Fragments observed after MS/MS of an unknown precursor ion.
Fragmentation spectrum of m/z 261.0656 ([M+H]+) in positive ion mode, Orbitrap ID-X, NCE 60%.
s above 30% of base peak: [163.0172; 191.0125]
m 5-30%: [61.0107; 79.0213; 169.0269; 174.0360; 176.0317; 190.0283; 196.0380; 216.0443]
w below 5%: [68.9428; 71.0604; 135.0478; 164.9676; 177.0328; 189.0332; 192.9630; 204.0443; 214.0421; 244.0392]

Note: [M+H]+ assumed; M = 261.0656 - 1.0073 = 260.0583 Da.
Tolerance 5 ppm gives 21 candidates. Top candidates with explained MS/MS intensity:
C6H14F2N4OS2 +2.4 ppm, 51%
C6H14FN2O6P +3.7 ppm, 82%
C11H8F4N2O +4.0 ppm, 82%
C9H5FN8O +5.0 ppm, 62%
Equal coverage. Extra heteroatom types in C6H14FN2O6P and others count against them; C11H8F4N2O stands (+4.0 ppm, RDBE 7).
Can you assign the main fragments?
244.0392 C11H6F4NO+, loss of ammonia (H3N)
216.0443 C10H6F4N+, loss of CH3NO
204.0443 C9H6F4N+, loss of C2H3NO
174.0360 C10H5FNO+, loss of CH4F3N
163.0172 C7H3F4+, loss of C4H6N2O
Substructures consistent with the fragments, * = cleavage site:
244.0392 *Cc1cc(-c2ccc(F)c(C(F)(F)F)c2)no1
174.0360 *Cc1cc(-c2ccc(F)c(*)c2)no1
163.0172 *c1ccc(F)c(C(F)(F)F)c1
Best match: c1c(-c2ccc(F)c(C(F)(F)F)c2)noc1CN [C11H8F4N2O]
